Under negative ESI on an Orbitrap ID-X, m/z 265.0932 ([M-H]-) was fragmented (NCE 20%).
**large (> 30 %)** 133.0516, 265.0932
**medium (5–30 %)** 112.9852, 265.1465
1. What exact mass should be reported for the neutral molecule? 266.1015
2. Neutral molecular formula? C11H14N4O4
3. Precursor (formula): C11H13N4O4-
4. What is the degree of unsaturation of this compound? 7
5. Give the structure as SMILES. Nc1ncnc2c1ccn2C1OC(CO)C(O)C1O
6. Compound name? tubercidin
7. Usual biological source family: Streptomycetaceae
